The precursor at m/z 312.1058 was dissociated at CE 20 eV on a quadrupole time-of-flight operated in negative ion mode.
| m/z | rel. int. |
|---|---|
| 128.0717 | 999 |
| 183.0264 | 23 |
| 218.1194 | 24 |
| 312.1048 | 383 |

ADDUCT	[M-H]-
CANDIDATE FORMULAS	C15H17F2NO4 (+1.6 ppm), C18H19NO2S (-1.8 ppm), C15H18ClF2N3 (-8.5 ppm), C13H25ClFNS2 (+9.5 ppm); 43 CHNOPSFCl formulas within 10 ppm
FORMULA	C15H17F2NO4
SMILES	CC1(C(=O)O)CCN(C(=O)Cc2ccccc2OC(F)F)C1
